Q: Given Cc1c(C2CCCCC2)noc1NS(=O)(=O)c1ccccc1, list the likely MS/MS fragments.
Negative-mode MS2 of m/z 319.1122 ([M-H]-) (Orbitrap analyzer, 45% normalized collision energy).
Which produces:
# above 30% of base peak
156.012 [C6H6NO2S-]
# 5-30%
41.998 / 92.050 [C6H6N-] / 141.001 [C6H5O2S-]
# below 5%
63.962 [O2S-] / 93.034 [C6H5O-]
